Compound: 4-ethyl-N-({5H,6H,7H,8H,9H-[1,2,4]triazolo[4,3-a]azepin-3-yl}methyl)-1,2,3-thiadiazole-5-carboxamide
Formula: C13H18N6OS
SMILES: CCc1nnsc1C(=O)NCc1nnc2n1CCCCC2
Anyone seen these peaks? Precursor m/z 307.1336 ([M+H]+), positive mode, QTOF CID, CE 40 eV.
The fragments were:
193.109 16
167.129 21
165.114 31
151.110 42
150.103 100
138.103 30
136.087 66
123.079 48
122.071 30
113.006 11
97.064 13
96.056 12
CCS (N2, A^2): 175.2
